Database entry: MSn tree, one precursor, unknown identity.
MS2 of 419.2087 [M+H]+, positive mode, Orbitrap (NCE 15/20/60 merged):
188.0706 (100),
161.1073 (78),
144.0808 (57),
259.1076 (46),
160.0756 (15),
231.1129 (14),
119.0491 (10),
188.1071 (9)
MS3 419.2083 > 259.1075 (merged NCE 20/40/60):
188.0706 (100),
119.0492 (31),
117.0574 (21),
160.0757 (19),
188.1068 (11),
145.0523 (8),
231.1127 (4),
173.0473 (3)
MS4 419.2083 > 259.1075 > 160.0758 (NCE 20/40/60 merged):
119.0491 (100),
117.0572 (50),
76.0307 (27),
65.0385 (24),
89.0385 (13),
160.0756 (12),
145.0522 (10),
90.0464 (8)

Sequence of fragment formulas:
C24H27N4O3+ -(C10H12N2)-> C14H15N2O3+ -(C4H5NO2)-> C10H10NO+
Q: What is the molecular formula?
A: C24H26N4O3
Q: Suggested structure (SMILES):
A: COc1ccc2c(c1)cc(C(=O)NC(C)C(=O)NCCc1c[nH]c3ccccc13)n2C
